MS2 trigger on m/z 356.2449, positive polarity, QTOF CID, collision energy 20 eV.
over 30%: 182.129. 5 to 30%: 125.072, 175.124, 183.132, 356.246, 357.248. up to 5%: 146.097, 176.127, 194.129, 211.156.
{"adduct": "[M+H]+", "candidate_formulas": "C20H29N5O (+1.2 ppm), C16H34FNO6 (+1.7 ppm), C18H34N3O2P (-3.5 ppm), C16H35ClFN3O2 (-7.2 ppm); 19 CHNOPSFCl formulas within 10 ppm", "formula": "C20H29N5O", "fragments": "182.129 C9H16N3O+, 175.124 C11H15N2+, 146.097 C10H12N+, 125.072 C6H9N2O+", "smiles": "CN1CCOC(CNC(c2cccnc2)C2CCC2)C1c1cncn1C"}
